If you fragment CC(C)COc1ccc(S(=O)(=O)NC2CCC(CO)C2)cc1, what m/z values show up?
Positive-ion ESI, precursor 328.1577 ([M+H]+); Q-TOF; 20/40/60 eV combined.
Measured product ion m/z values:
strong (>30%): 93.034 [C6H5O+] 156.996 [C6H5O3S+] 213.059 [C10H13O3S+] 230.085 [C10H16NO3S+]
medium (5-30%): 65.039 [C5H5+] 79.054 [C6H7+] 81.070 [C6H9+] 98.097 [C6H12N+] 109.029 121.040 215.056 328.158 [C16H26NO4S+]
weak (<5%): 81.034 [C5H5O+] 99.081 [C6H11O+] 141.001 [C6H5O2S+] 158.993 232.083 310.147 [C16H24NO3S+]
CCS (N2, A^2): 181.5
